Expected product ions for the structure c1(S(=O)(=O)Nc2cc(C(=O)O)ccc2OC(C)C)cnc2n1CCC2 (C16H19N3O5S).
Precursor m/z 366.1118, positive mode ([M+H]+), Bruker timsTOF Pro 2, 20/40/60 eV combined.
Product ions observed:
80.0504 6
95.0613 6 C5H7N2+
107.0614 5 C6H7N2+
108.0451 11 C6H6NO+
108.0687 5 C6H8N2+
109.0768 6 C6H9N2+
111.0562 3
123.0561 5
136.0402 61 C7H6NO2+
153.0431 100
155.0283 30 C6H7N2OS+
171.0231 18
173.0387 11
178.0873 8 C10H12NO2+
189.0337 7
195.0899 12
306.0551 48 C13H12N3O4S+
324.0657 50 C13H14N3O5S+
348.1029 26 C16H18N3O4S+
366.1133 27 C16H20N3O5S+
